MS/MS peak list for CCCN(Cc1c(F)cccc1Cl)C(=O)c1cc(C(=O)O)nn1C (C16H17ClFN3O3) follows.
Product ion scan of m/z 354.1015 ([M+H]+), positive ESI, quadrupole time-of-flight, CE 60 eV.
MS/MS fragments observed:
107.0297 = 5
108.0360 = 4
109.0406 = 3
143.0066 = 100
164.0466 = 9
CCS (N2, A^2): 179.6
